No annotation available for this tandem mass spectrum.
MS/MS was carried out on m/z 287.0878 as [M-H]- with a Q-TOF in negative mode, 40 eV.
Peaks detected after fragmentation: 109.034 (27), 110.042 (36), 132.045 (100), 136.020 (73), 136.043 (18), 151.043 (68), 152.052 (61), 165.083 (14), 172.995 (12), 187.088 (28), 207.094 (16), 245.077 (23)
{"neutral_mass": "288.0944", "precursor_ion": "C12H16FN2O3S-", "fragments": "245.077 C10H14FN2O2S-, 172.995 C6H4FNO2S-, 152.052 C8H7FNO-, 136.043 C4H10NO2S-, 136.020 C7H3FNO-, 132.045 C8H6NO-, 110.042 C6H5FN-", "formula": "C12H17FN2O3S", "rdbe": "5", "groups": "amide, sulfonamide, benzene ring, aryl fluoride", "smiles": "CC(=O)Nc1ccc(F)c(S(=O)(=O)NC(C)(C)C)c1", "name": "N-[3-(tert-butylsulfamoyl)-4-fluorophenyl]acetamide"}
